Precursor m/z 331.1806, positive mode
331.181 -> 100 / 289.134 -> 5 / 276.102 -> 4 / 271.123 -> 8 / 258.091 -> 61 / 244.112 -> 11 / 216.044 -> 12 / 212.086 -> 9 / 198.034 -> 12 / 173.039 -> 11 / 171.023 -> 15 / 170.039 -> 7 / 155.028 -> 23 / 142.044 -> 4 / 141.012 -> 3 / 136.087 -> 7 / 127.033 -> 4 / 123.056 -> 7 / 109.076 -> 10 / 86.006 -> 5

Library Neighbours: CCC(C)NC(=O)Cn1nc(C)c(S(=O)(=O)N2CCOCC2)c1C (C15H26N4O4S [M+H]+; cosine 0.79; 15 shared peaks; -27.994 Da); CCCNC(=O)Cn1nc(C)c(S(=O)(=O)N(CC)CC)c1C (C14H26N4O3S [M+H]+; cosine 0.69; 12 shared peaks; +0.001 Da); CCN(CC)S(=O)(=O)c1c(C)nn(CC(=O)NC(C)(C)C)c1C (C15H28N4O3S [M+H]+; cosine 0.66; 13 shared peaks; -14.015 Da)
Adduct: [M+H]+
Formula: C14H26N4O3S
Neutral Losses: C4H11N (diethylamine) to 258.091
Rdbe: 4
Smiles: CCN(CC)S(=O)(=O)c1c(C)nn(CC(=O)NC(C)C)c1C
Instrument: Bruker timsTOF Pro 2
Collision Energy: stepped 20/40/60 eV
Ccs: 180.9
